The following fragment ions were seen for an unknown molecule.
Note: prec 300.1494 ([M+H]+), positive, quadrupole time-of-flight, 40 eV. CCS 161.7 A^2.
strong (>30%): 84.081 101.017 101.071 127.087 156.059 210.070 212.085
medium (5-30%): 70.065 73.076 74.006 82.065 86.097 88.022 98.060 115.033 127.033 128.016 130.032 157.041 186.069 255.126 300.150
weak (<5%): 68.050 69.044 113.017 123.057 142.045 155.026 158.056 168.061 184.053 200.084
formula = C12H21N5O2S
smiles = CCc1nsc(N2CCOC(CN(C)CC(N)=O)C2)n1
